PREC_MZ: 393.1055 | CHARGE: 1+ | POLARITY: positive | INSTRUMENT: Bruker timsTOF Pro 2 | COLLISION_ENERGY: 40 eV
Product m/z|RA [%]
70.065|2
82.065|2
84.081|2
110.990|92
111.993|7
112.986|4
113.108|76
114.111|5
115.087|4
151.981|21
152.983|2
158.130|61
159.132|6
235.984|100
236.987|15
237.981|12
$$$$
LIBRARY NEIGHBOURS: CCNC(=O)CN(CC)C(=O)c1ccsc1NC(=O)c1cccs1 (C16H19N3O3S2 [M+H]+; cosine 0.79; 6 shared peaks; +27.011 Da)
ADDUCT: [M+H]+
CANDIDATE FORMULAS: C17H20N4O3S2 (+1.4 ppm), C18H21N2O4PS (+5.8 ppm), C10H21FN4O9S (-7.9 ppm), C10H18F6N2O7 (-9.2 ppm); 187 CHNOPSFCl formulas within 10 ppm
FORMULA: C17H20N4O3S2
FRAGMENTS: 235.984 C10H6NO2S2+; 113.108 C6H13N2+; 110.990 C5H3OS+
SMILES: NC(=O)CN1CCCN(C(=O)c2ccsc2NC(=O)c2cccs2)CC1
